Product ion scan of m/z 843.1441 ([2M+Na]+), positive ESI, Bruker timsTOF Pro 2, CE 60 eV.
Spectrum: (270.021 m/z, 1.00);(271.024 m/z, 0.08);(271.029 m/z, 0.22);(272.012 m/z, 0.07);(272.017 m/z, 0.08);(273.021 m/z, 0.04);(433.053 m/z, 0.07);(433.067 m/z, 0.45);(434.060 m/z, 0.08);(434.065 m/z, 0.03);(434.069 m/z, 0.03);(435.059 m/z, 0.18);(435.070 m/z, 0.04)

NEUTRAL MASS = 410.0770
FORMULA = C18H19FN2O4S2
RDBE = 10
